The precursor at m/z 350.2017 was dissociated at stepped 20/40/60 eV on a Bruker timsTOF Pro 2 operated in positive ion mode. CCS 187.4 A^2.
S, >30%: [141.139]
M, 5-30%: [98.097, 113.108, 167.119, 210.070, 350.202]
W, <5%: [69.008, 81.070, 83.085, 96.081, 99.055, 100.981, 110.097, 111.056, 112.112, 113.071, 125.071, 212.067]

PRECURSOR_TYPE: [M+H]+. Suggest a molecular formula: C17H27N5OS. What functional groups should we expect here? tertiary amine, urea, pyrrolidine. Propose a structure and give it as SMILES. CN1C2CCC1CN(C(=O)Nc1nnc(CC3CCCC3)s1)CC2.
